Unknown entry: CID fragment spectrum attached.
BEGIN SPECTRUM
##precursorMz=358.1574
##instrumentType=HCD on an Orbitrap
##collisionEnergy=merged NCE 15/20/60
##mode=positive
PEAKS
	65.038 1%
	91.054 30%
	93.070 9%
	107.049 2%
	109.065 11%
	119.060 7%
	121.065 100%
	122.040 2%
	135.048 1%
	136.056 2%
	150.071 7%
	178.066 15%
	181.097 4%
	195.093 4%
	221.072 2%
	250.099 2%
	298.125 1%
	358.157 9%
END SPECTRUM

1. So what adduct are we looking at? [M+H]+
2. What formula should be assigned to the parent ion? C19H21FN3O3+
3. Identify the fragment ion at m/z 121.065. C8H9O+
4. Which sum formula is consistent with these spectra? C19H20FN3O3
5. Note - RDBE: 11
6. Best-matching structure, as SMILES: COc1ccccc1CNC(=O)NC1CC(=O)N(c2cccc(F)c2)C1
